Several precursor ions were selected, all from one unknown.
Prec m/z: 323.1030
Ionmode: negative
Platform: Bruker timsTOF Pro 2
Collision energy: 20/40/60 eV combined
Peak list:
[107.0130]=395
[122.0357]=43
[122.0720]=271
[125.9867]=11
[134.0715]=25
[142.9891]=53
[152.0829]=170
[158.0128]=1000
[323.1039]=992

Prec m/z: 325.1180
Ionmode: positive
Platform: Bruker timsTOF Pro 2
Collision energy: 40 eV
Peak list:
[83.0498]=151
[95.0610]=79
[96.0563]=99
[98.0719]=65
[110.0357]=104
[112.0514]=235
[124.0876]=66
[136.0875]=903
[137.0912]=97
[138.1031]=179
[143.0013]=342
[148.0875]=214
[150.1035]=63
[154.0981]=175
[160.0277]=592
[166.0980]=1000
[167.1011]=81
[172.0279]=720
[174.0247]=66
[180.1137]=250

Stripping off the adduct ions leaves 324.1103 from 323.1030 as [M-H]-; 324.1107 from 325.1180 as [M+H]+.
{"formula": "C13H17ClN6O2", "fragments": "from the [M-H]- precursor, 158.0128 C5H5ClN3O-; 152.0829 C7H10N3O-; 122.0720 C6H8N3-; 122.0357 C5H4N3O-", "smiles": "COc1ncc(Cl)c(NCC2CCOC2c2nnc(C)[nH]2)n1"}
